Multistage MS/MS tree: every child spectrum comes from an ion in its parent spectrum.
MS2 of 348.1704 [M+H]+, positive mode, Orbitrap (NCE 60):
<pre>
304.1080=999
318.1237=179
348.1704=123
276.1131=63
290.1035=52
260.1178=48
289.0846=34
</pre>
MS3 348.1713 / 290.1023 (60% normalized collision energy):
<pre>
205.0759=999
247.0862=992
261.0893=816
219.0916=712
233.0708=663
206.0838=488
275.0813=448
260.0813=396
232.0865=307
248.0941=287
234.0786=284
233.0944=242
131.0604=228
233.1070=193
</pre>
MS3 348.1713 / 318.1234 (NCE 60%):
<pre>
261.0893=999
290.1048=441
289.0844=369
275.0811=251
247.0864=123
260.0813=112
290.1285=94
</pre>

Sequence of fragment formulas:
C21H22N3O2+, minus C2H6 gives C19H16N3O2+
formula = C21H21N3O2
class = Phenylpropanoids and polyketides / Coumarins and derivatives
smiles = CCN(CC)c1ccc2cc(-c3nc4ccccc4n3C)c(=O)oc2c1
name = Coumarin 30
